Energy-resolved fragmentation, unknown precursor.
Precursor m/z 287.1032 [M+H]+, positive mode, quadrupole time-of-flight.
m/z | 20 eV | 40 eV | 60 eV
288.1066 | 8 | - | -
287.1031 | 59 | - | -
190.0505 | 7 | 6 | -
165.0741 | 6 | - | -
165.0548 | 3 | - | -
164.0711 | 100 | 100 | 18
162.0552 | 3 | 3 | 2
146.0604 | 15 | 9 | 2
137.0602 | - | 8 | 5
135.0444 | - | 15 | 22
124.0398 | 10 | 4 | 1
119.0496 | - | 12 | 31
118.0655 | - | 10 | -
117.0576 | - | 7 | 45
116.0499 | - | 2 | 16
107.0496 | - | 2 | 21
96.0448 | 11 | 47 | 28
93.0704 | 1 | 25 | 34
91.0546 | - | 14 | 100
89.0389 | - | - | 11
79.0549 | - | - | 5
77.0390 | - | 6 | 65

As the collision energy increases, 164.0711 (C9H10NO2+) gives way to 91.0546 (C7H7+) as the dominant ion.
Fragment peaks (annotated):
164.0711 C9H10NO2+; 146.0604 C9H8NO+; 135.0444 C8H7O2+; 119.0496 C8H7O+; 117.0576 C8H7N+; 116.0499 C8H6N+; 107.0496 C7H7O+; 96.0448 C5H6NO+
Write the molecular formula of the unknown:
C15H14N2O4
Candidate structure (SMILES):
Cc1cc(CC(=O)N2Cc3ccc(C(=O)O)cc3C2)no1
